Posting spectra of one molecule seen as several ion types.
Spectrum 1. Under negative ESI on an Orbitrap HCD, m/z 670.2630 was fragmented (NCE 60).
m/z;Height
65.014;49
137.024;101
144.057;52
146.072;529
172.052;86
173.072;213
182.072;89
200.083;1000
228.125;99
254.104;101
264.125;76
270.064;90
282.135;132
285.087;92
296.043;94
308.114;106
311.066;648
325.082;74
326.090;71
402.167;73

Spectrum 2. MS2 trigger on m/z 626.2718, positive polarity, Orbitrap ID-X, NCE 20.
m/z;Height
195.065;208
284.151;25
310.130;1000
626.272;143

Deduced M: 625.2648 from 670.2630 as [M+HCOO]-, 625.2645 from 626.2718 as [M+H]+.
Formula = C33H35N7O6
Fragments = from the [M+HCOO]- precursor, 325.082 C17H13N2O5-, 254.104 C13H12N5O-, 228.125 C12H14N5-, 173.072 C10H9N2O-
Smiles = C=CC(=O)Nc1cc(Nc2ncc(C(=O)Nc3cc(NC(=O)c4cc(OC)c(OC)c(OC)c4)ccc3C)c(NC)n2)ccc1C
Name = CHMFL-BMX-078
